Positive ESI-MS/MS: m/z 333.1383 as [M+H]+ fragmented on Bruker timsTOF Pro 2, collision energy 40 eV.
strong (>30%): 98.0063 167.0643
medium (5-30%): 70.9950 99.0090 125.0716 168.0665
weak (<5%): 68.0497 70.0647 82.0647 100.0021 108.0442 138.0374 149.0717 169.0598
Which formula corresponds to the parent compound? C16H20N4O2S
Propose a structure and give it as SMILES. CC(=O)NCc1cc(OC2CCN(Cc3cscn3)C2)ccn1
Proposed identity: N-{[4-({1-[(1,3-thiazol-4-yl)methyl]pyrrolidin-3-yl}oxy)pyridin-2-yl]methyl}acetamide
